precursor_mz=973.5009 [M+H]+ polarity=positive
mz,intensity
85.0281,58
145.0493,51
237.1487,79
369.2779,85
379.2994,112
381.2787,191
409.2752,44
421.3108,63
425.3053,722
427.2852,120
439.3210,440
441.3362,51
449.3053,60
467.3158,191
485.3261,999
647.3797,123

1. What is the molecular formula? C48H76O20
2. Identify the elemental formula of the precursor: C48H77O20+
3. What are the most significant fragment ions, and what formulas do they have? 647.3797 C36H55O10+; 485.3261 C30H45O5+; 467.3158 C30H43O4+; 449.3053 C30H41O3+; 439.3210 C29H43O3+; 421.3108 C29H41O2+; 237.1487 C14H21O3+; 85.0281 C4H5O2+
4. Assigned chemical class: Lipids and lipid-like molecules / Steroids and steroid derivatives
5. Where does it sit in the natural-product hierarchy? Terpenoids > Triterpenoids > Lupane triterpenoids
6. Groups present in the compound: carboxylic acid; ester; alcohol; glycoside; steroid-type tetracycle
7. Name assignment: Isochiisanoside
8. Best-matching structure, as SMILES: C=C(C)C1CCC2(C(=O)OC3OC(COC4OC(CO)C(OC5OC(C)C(O)C(O)C5O)C(O)C4O)C(O)C(O)C3O)CCC3(C)C(CC(O)C4C5(C)C(CC(=O)O)OC(C)(C)C5CCC43C)C12
9. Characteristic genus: Eleutherococcus
10. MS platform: Orbitrap ID-X
11. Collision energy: NCE 20%
